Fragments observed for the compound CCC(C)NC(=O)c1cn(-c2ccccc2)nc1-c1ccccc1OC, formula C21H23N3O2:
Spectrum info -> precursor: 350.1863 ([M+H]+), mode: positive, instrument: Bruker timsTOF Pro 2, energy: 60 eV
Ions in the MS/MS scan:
mz,intensity,formula
77.039,259,C6H5+
104.050,229,
130.066,179,
179.076,140,
190.066,141,
205.073,252,
206.068,387,
207.079,264,
217.077,182,C15H9N2+
233.072,158,C15H9N2O+
234.079,157,C15H10N2O+
235.087,242,C15H11N2O+
236.058,160,
236.093,278,C15H12N2O+
261.066,904,C16H9N2O2+
262.073,999,C16H10N2O2+
